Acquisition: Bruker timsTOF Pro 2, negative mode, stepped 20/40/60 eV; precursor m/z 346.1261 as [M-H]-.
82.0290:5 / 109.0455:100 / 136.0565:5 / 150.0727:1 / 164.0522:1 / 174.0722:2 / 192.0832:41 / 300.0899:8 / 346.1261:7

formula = C19H19F2NO3
fragments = 192.0832 C11H11FNO-, 136.0565 C8H7FN-, 109.0455 C7H6F-, 82.0290 C4H4NO-
smiles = O=C(O)C(c1ccc(F)cc1)N1CCC(O)(Cc2ccc(F)cc2)C1
name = 2-(4-fluorophenyl)-2-{3-[(4-fluorophenyl)methyl]-3-hydroxypyrrolidin-1-yl}acetic acid
